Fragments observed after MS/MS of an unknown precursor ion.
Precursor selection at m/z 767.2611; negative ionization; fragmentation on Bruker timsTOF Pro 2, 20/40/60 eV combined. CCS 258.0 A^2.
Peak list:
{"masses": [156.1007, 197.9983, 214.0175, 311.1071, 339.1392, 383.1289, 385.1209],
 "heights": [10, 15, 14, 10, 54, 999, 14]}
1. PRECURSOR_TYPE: [2M-H]-
2. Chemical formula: C17H24N2O6S
3. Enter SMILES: CCN(CC(=O)O)C1CCN(S(=O)(=O)c2cccc3c2OCCO3)CC1
